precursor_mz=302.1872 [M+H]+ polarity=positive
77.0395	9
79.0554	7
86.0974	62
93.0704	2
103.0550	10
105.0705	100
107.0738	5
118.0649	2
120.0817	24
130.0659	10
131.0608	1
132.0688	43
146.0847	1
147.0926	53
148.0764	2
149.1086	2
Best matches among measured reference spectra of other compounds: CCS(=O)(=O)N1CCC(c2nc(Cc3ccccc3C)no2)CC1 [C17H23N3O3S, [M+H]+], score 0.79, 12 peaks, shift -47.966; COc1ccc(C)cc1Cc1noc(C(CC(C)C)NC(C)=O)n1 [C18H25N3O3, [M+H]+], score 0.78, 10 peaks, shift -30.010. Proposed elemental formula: C17H23N3O2. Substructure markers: 77.0395 = phenyl. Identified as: N-[(1S)-3-methyl-1-{3-[(2-methylphenyl)methyl]-1,2,4-oxadiazol-5-yl}butyl]acetamide. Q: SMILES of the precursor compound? CC(=O)NC(CC(C)C)c1nc(Cc2ccccc2C)no1. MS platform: Bruker timsTOF Pro 2. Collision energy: 40 eV. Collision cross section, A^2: 172.1.
